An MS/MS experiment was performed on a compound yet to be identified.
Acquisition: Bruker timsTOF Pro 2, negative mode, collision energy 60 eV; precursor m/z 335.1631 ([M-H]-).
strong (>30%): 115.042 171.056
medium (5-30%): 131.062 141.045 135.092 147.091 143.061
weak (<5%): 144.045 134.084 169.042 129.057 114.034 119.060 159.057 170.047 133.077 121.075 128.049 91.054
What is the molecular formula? C18H20N6O. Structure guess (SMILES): Cc1n[nH]c(C)c1C1CCCN1C(=O)c1ccc(-n2ccnn2)cc1.
